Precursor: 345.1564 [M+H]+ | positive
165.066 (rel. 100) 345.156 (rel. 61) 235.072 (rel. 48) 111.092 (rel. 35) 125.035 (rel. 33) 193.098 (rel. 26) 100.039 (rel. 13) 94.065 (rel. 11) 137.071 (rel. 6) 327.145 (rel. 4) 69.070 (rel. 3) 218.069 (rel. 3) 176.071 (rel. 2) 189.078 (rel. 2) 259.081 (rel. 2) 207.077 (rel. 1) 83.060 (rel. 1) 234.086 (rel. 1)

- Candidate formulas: C17H26ClFN2S (+0.6 ppm), C17H20N4O4 (+1.9 ppm), C20H19F3N2 (-2.6 ppm), C15H25N2O5P (-2.9 ppm), C18H21FN4S (+5.9 ppm); 61 CHNOPSFCl formulas within 10 ppm
- Formula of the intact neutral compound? C17H20N4O4
- Formula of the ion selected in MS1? C17H21N4O4+
- double_bond_equivalents: 10
- SMILES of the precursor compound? Cc1ccc([N+](=O)[O-])cc1NC(=O)CCc1nc(C2CCCC2)no1
- Instrument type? Bruker timsTOF Pro 2
- CE: 20 eV
- CCS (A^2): 187.0
